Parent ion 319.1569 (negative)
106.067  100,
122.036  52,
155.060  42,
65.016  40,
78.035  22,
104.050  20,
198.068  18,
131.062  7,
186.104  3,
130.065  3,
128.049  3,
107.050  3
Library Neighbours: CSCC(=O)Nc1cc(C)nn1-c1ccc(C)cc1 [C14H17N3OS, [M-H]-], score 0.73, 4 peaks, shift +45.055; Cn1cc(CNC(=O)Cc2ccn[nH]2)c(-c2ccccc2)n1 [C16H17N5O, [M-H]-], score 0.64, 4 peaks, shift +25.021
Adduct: [M-H]-
Candidate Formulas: C19H20N4O (+1.5 ppm), C16H21FN4O2 (-2.1 ppm), C8H22F2N6O5 (+6.9 ppm), C16H30ClO2P (-9.4 ppm), C17H30Cl2O (-10.0 ppm); 32 CHNOPSFCl formulas within 10 ppm
Formula: C19H20N4O
Precursor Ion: C19H19N4O-
Smiles: Cc1ccc(-n2nc(C)cc2NC(=O)CCc2ccncc2)cc1
Instrument: Bruker timsTOF Pro 2
Collision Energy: 60 eV
Ccs: 185.6
